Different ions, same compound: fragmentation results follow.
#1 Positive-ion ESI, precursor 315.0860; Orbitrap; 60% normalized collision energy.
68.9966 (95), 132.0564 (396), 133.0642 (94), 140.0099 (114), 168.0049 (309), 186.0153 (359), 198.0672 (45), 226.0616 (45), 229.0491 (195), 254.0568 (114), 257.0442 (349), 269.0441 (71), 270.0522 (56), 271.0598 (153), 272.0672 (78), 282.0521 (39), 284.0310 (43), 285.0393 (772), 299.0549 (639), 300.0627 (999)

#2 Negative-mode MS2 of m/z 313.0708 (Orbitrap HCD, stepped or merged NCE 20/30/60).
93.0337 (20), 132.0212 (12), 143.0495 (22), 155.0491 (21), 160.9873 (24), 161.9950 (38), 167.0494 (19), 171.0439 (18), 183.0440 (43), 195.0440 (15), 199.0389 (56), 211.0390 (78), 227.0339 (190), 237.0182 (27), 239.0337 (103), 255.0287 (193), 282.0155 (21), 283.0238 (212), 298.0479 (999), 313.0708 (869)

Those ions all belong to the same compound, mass 314.0787 from 315.0860 as [M+H]+, 314.0781 from 313.0708 as [M-H]-.
1. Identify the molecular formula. C17H14O6
2. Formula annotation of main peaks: from the [M-H]- precursor, 298.0479 C16H10O6-; 283.0238 C15H7O6-; 255.0287 C14H7O5-; 239.0337 C14H7O4-; 161.9950 C8H2O4-
3. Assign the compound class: Phenylpropanoids and polyketides / Isoflavonoids
4. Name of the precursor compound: Irisolidone
5. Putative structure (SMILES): COc1ccc(-c2coc3cc(O)c(OC)c(O)c3c2=O)cc1
